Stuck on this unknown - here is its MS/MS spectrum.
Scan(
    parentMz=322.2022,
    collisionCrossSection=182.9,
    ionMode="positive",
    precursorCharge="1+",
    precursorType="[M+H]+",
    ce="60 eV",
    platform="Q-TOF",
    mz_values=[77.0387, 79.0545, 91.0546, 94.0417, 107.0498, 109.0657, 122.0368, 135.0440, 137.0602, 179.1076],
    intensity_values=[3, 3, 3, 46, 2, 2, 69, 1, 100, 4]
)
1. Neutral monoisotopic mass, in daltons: 321.1940
2. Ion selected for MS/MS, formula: C18H28NO4+
3. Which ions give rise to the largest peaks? 179.1076 C11H15O2+; 137.0602 C8H9O2+; 122.0368 C7H6O2+; 94.0417 C6H6O+; 77.0387 C6H5+
4. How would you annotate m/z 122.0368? C7H6O2+
5. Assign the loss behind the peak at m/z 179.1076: C7H13NO2
6. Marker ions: 91.0546 = benzyl/tropylium, 77.0387 = phenyl
7. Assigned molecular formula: C18H27NO4
8. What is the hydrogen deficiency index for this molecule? 6
9. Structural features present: methoxy; tertiary amine; benzene ring; morpholine
10. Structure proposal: CCCOc1cc(CN2CCOC3(CCOC3)C2)ccc1OC
